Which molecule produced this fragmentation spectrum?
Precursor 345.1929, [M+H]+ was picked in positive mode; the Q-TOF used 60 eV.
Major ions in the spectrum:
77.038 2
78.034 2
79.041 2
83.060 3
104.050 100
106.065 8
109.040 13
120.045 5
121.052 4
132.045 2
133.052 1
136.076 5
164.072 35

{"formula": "C18H24N4O3", "groups": "ester; amide; methoxy; pyridine; pyrazole", "smiles": "c1cc(CC(NC(=O)c2cnn(CC(C)C)c2C)C(=O)OC)ccn1"}
